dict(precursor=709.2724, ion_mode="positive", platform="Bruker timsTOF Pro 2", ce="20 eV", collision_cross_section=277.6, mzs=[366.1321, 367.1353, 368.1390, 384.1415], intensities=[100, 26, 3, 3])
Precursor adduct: [2M+Na]+
Top-ranked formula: C19H21NO5
Fragment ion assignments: 366.1321 C19H21NNaO5+
